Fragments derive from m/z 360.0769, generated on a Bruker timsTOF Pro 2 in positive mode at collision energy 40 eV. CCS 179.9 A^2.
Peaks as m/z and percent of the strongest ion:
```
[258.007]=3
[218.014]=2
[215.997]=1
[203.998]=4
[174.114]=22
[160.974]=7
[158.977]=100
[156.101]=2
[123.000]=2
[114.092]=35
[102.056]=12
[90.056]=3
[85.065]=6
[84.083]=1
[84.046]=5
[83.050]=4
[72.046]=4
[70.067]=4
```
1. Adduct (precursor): [M+H]+
2. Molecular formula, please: C16H19Cl2NO4
3. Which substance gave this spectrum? 3-[2-(3,4-dichlorophenyl)-N-(oxan-4-yl)acetamido]propanoic acid
4. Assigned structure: C1CC(N(CCC(=O)O)C(=O)Cc2ccc(Cl)c(Cl)c2)CCO1
